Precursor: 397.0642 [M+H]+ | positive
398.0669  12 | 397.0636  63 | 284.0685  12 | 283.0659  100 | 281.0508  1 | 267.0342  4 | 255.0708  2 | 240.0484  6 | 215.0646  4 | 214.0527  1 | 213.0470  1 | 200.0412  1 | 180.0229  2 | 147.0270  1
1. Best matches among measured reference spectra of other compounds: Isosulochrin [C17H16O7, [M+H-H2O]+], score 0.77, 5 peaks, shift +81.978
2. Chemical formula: C18H13ClN6OS
3. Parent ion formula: C18H14ClN6OS+
4. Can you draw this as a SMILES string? Cn1ccnc1-c1sc(NC(=O)c2ncncc2Cl)nc1-c1ccccc1
5. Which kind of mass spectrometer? Bruker timsTOF Pro 2
6. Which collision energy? 20/40/60 eV combined
7. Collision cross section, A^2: 194.1
